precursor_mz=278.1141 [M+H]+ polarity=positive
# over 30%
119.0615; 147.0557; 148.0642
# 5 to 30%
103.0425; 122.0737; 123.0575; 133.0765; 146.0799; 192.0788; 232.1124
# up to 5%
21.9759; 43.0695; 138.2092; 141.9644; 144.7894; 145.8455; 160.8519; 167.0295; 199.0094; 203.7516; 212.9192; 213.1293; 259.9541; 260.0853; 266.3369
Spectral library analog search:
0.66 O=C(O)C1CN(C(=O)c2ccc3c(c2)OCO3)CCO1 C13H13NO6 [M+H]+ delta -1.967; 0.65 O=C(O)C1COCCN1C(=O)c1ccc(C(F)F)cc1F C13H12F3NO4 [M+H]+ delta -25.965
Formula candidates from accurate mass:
C8H18F3N3O2S (-1.3 ppm), C13H15N3O4 (+2.0 ppm), C14H11N7 (-2.8 ppm), C11H20NO5P (-3.9 ppm), C8H16ClN7O2 (+5.1 ppm); 21 CHNOPSFCl formulas within 10 ppm
Chemical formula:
C13H15N3O4
Identify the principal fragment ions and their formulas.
192.0788 C9H10N3O2+, 148.0642 C8H8N2O+, 147.0557 C8H7N2O+, 133.0765 C8H9N2+, 119.0615 C7H7N2+
Detected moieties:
carboxylic acid; amide; benzene ring; imidazole
Can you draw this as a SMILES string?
CCC(NC(=O)c1ccc2[nH]c(=O)n(C)c2c1)C(=O)O
Title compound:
(2S)-2-[(3-methyl-2-oxo-2,3-dihydro-1H-1,3-benzodiazol-5-yl)formamido]butanoic acid
Instrument:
Bruker timsTOF Pro 2
Collision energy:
60 eV
Collision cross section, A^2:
231.8
